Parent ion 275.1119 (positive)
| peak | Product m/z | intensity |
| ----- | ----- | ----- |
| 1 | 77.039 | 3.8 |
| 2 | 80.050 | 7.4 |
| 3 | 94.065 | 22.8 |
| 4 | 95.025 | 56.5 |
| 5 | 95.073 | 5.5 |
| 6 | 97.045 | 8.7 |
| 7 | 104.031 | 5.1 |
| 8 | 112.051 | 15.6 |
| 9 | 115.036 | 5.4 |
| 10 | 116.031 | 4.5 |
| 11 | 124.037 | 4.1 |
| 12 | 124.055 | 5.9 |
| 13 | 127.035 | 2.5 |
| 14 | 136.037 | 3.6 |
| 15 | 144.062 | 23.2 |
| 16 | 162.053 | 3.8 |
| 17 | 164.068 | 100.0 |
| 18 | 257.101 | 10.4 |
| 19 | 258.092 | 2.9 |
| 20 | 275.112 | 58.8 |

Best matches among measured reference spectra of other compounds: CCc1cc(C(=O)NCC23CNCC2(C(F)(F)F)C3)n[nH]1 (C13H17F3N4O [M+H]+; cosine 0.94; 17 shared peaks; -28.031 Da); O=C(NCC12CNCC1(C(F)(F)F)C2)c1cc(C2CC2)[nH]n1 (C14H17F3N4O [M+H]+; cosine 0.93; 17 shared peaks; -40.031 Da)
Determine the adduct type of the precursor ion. [M+H]+
Candidate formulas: C11H13F3N4O (+1.7 ppm), C8H15ClN8O (-4.1 ppm), C14H12F2N4 (+5.9 ppm); 27 CHNOPSFCl formulas within 10 ppm
Neutral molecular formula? C11H13F3N4O
What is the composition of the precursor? C11H14F3N4O+
Identify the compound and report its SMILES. O=C(NCC12CNCC1(C(F)(F)F)C2)c1ccn[nH]1
Identify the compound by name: rac-N-{[(1R,5S)-5-(trifluoromethyl)-3-azabicyclo[3.1.0]hexan-1-yl]methyl}-1H-pyrazole-5-carboxamide
Instrument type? Bruker timsTOF Pro 2
CE: stepped 20/40/60 eV
Collision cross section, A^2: 154.0
